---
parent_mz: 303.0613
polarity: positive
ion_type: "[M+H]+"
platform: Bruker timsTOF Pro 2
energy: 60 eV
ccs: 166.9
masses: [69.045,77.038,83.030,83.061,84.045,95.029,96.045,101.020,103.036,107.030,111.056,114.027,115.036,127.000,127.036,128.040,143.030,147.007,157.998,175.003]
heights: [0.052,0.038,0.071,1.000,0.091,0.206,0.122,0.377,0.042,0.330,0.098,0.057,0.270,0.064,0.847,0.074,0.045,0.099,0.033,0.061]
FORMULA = C12H12F2N2O3S
DIAGNOSTIC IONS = 77.038 = phenyl
SMILES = Cc1cc(F)c(S(=O)(=O)NCc2ocnc2C)cc1F
NAME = 2,5-difluoro-4-methyl-N-[(4-methyl-1,3-oxazol-5-yl)methyl]benzene-1-sulfonamide
